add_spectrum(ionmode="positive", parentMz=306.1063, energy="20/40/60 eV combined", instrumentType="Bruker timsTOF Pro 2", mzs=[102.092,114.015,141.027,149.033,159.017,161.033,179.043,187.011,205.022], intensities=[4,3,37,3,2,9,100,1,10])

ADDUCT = [M+H]+
FORMULA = C12H14F3N3O3
SMILES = N(CC1CCOC1)C(=O)Nc1cc(C(F)(F)F)c[nH]c1=O
